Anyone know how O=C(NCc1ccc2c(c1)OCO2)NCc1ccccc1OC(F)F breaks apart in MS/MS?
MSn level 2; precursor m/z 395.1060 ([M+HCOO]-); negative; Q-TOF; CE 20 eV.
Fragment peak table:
over 30%: 122.060 / 299.104 / 349.102 | 5 to 30%: 148.038 / 148.040 / 349.115
CCS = 187.1
